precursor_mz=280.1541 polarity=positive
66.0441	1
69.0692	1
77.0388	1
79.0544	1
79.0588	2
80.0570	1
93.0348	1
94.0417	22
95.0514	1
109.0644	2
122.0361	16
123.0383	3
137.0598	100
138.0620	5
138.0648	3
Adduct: [M+H]+. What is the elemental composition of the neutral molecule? C15H21NO4. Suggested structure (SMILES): C1CCC(OCC(=O)NCc2ccc(O)c(OC)c2)C1. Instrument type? Bruker timsTOF Pro 2. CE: 20/40/60 eV combined. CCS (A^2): 253.6.
